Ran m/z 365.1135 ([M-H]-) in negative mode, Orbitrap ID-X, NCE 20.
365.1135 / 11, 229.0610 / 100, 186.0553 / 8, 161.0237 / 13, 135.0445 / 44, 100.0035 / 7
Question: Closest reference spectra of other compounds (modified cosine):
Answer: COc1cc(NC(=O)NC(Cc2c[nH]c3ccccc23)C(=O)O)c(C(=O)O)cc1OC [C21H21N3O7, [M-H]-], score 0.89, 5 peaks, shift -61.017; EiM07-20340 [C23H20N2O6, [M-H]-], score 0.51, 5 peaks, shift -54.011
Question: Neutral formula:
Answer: C20H18N2O5
Question: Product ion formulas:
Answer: 229.0610 C12H9N2O3-; 161.0237 C9H5O3-; 135.0445 C8H7O2-
Question: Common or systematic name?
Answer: N-Caffeoyltryptophan
Question: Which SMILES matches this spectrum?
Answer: O=C(C=Cc1ccc(O)c(O)c1)NC(Cc1c[nH]c2ccccc12)C(=O)O
Question: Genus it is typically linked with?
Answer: Coffea
